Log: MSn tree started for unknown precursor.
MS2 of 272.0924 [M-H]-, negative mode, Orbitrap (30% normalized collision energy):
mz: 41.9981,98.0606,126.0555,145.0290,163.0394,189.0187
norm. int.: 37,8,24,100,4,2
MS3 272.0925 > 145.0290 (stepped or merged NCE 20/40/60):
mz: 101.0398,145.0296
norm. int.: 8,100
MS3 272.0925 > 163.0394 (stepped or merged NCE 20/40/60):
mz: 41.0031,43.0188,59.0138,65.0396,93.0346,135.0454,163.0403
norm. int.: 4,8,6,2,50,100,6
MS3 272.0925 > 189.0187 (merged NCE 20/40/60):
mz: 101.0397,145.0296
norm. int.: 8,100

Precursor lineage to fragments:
C15H14NO4- -(C6H9NO2)-> C9H5O2-
Deduce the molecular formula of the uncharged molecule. C15H15NO4. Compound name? N-[(1-hydroxycyclobutyl)methyl]-4-oxo-4H-chromene-2-carboxamide. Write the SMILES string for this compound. O=C(NCC1(O)CCC1)c1cc(=O)c2ccccc2o1.
